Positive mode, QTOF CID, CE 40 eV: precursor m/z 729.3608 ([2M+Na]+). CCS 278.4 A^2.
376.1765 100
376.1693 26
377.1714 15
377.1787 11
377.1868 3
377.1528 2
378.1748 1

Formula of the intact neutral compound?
C19H23N5O2
